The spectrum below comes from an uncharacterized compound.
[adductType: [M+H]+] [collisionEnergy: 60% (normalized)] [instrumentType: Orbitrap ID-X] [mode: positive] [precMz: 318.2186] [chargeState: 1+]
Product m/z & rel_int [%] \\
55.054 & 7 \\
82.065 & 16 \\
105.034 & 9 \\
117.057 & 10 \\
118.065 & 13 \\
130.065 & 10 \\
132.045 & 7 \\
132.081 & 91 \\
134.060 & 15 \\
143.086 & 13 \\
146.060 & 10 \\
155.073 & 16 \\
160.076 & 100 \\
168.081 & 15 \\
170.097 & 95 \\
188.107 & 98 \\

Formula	C18H27N3O2
Smiles	CN1CCOC(CNC(=O)c2ccccc2N2CCCCC2)C1
